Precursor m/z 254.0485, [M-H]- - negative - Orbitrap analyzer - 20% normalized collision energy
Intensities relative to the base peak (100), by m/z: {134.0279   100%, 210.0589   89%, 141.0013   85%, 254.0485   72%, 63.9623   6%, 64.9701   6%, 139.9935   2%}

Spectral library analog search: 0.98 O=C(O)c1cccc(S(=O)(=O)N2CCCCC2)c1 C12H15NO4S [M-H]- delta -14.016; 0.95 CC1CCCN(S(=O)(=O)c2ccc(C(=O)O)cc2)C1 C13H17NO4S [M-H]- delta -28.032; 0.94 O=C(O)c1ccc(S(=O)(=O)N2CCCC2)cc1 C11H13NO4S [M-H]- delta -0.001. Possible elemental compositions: C12H6FN5O (+0.5 ppm), C9H15F2NOS2 (-2.1 ppm), C14H10ClN3 (-2.2 ppm), C11H13NO4S (-3.0 ppm), C9H7F2N5O2 (-3.9 ppm); 8 CHNOPSFCl formulas within 5 ppm. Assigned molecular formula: C11H13NO4S. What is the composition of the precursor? C11H12NO4S-. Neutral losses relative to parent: CO2 (carbon dioxide) to 210.0589. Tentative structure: O=C(O)c1cccc(S(=O)(=O)N2CCCC2)c1.
